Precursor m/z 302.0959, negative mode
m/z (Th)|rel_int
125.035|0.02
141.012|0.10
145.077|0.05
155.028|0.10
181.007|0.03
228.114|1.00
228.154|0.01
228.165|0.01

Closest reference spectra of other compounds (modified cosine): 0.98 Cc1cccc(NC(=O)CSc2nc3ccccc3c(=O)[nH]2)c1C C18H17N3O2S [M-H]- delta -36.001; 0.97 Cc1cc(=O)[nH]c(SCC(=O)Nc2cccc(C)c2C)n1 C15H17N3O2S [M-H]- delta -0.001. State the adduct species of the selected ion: [M-H]-. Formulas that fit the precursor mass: C14H19ClFNO3 (-1.9 ppm), C15H17N3O2S (-3.2 ppm), C13H11F2N7 (-4.0 ppm), C15H14FN3O3 (+4.1 ppm); 22 CHNOPSFCl formulas within 5 ppm. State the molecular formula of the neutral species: C15H17N3O2S. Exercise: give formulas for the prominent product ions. 181.007 C7H5N2O2S-, 155.028 C6H7N2OS-, 141.012 C5H5N2OS-. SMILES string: Cc1ccc(C)c(NC(=O)CSc2nc(=O)cc(C)[nH]2)c1. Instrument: Orbitrap ID-X. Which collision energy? 30% (normalized).
